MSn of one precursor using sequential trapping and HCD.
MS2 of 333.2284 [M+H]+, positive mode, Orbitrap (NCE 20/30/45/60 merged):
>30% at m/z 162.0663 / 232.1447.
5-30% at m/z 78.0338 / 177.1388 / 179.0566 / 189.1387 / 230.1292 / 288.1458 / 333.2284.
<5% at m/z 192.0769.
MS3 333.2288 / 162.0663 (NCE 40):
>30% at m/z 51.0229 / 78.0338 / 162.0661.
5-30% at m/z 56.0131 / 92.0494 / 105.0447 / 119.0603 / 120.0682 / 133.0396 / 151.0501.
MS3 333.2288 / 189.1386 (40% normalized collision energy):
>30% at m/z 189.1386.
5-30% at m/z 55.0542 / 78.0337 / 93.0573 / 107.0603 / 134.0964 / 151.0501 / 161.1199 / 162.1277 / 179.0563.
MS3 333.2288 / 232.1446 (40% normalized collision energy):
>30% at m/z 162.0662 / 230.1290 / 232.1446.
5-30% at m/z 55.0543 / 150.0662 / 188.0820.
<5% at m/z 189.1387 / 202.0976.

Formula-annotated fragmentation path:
C18H29N4O2+, minus C10H21NO gives C8H8N3O+
C18H29N4O2+, minus C6H12N2O2 gives C12H17N2+
C18H29N4O2+, minus C5H11NO gives C13H18N3O+
- Which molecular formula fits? C18H28N4O2
- Propose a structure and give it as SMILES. CC1CCN(c2ccc(CNC(=O)N3CCC(O)CC3)cn2)CC1
